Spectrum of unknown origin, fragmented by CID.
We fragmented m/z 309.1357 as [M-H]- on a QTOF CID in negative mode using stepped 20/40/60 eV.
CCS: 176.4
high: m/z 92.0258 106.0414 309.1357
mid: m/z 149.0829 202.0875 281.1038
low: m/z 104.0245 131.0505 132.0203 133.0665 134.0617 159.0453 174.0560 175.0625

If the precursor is [M-H]-, then M = 309.1357 + 1.0073 = 310.1430 Da.
Only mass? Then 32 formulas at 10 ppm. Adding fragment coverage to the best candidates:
C17H18N4O2 0.0 ppm, 100%
C10H18N10S -2.2 ppm, 100%
C12H19ClN8 +2.8 ppm, 100%
C14H19FN4O3 -3.7 ppm, 100%
Coverage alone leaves C17H18N4O2 and C10H18N10S tied. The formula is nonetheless C17H18N4O2 (0.0 ppm, RDBE 11).
Main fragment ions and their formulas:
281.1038 C15H13N4O2-, loss of ethylene (C2H4)
202.0875 C12H12NO2-, loss of C5H5N3
159.0453 C10H7O2-, loss of C7H10N4
149.0829 C7H9N4-, loss of C10H8O2
106.0414 C5H4N3-, loss of C12H13NO2
92.0258 C4H2N3-, loss of C13H15NO2
Explained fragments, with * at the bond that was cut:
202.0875 *C(=O)N1CCCC1c1cccc(OC)c1
106.0414 *Cn1ccnc1C#N
92.0258 *n1ccnc1C#N
Structure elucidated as COc1cccc(C2CCCN2C(=O)Cn2ccnc2C#N)c1; its formula is C17H18N4O2.
